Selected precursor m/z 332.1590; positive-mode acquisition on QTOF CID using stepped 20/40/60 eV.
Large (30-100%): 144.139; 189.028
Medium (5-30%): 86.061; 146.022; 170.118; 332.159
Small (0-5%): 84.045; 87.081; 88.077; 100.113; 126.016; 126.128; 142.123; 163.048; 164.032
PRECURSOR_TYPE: [M+H]+. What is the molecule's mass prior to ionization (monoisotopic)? 331.1508. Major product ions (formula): 189.028 C7H4F3N2O+, 170.118 C9H16NO2+, 146.022 C6H3F3N+, 144.139 C8H18NO+, 86.061 C4H8NO+. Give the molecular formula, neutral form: C15H20F3N3O2. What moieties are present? urea; pyridine; trifluoromethyl. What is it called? 2-(propan-2-yl)-N-[4-(trifluoromethyl)pyridin-2-yl]-1,4-oxazepane-4-carboxamide. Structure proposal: CC(C)C1CN(C(=O)Nc2cc(C(F)(F)F)ccn2)CCCO1.
